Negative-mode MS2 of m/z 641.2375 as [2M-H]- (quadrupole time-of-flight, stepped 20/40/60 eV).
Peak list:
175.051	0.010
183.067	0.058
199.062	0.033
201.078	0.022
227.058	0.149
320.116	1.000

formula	C17H15N5O2
fragments	320.116 C17H14N5O2-; 227.058 C11H7N4O2-; 183.067 C10H7N4-
smiles	O=C(CNC(=O)c1cccc(-c2ncn[nH]2)c1)Nc1ccccc1
name	N-phenyl-2-{[3-(1H-1,2,4-triazol-5-yl)phenyl]formamido}acetamide
